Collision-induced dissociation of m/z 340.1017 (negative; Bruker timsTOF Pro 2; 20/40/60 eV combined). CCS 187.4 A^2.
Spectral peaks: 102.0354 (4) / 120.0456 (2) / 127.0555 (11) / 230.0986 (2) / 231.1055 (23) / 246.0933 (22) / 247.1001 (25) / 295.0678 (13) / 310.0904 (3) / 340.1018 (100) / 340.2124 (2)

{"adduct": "[M-H]-", "neutral_mass": "341.1086", "formula": "C19H19NO3S", "rdbe": "11", "smiles": "O=S(=O)(CCO)c1ccc(NCc2ccc3ccccc3c2)cc1"}
